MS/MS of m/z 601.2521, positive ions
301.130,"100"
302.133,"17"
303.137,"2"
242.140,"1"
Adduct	[2M+H]+
Formula	C15H16N4O3
Instrument	Bruker timsTOF Pro 2
Collision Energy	20 eV
Ccs	230.2
